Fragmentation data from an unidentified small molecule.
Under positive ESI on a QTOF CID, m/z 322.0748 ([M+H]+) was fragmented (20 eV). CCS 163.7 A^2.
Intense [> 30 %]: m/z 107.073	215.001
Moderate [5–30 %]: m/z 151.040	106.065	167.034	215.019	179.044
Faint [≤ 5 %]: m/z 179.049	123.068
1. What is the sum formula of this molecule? C15H15NO5S
2. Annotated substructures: carboxylic acid, aniline nitrogen, sulfonamide, benzene ring
3. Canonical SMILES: Cc1cccc(NS(=O)(=O)c2ccc(OCC(=O)O)cc2)c1
